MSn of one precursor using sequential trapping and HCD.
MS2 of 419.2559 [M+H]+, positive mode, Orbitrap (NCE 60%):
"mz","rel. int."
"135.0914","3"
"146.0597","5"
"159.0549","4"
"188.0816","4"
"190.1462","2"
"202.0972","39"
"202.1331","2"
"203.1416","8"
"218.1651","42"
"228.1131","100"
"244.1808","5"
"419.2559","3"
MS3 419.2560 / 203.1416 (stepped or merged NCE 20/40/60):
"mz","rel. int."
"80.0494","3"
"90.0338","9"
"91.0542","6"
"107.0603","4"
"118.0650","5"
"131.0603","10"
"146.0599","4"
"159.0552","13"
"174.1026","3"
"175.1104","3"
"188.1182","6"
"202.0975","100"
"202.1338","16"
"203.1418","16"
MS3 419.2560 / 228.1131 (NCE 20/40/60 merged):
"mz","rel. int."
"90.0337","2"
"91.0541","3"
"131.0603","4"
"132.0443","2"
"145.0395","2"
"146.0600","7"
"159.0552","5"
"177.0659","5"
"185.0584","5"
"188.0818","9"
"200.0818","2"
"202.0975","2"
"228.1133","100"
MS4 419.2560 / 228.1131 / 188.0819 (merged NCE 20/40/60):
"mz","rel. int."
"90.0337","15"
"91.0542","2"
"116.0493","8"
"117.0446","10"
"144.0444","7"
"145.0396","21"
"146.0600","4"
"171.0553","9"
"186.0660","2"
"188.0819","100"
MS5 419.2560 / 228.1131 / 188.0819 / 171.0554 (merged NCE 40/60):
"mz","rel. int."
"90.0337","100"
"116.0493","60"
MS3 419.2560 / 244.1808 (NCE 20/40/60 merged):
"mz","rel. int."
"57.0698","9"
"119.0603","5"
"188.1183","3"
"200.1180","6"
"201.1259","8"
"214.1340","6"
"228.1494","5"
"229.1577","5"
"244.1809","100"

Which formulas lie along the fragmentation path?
C24H31N6O+, minus C12H14N3O gives C12H17N3+
C24H31N6O+, minus C11H17N3 gives C13H14N3O+, minus C3H4 gives C10H10N3O+, minus H3N gives C10H7N2O+
C24H31N6O+, minus C9H9N3O gives C15H22N3+
{"formula": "C24H30N6O", "smiles": "Cn1c(N2CCN(c3nc(C(C)(C)C)nc4c3CCC4)CC2)nc2ccccc2c1=O"}
